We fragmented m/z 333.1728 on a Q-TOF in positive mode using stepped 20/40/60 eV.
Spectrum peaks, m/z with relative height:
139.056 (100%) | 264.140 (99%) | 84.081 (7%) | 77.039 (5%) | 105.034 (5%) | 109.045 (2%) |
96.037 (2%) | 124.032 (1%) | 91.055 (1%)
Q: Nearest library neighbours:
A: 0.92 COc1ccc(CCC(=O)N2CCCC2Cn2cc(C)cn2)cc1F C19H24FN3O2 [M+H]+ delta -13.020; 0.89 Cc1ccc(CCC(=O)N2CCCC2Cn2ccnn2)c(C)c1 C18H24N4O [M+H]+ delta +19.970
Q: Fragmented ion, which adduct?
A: [M+H]+
Q: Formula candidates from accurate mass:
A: C17H21FN4O2 (+2.0 ppm), C20H20N4O (+5.5 ppm), C14H27F3O3S (+6.7 ppm), C12H19F3N8 (-8.9 ppm); 40 CHNOPSFCl formulas within 10 ppm
Q: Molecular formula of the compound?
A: C17H21FN4O2
Q: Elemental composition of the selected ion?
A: C17H22FN4O2+
Q: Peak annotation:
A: 264.140 C15H19FNO2+; 139.056 C8H8FO+; 105.034 C7H5O+; 84.081 C5H10N+
Q: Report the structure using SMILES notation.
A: COc1ccc(CCC(=O)N2CCCC2Cn2ccnn2)cc1F
Q: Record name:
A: 3-(3-fluoro-4-methoxyphenyl)-1-[(2S)-2-[(1H-1,2,3-triazol-1-yl)methyl]pyrrolidin-1-yl]propan-1-one
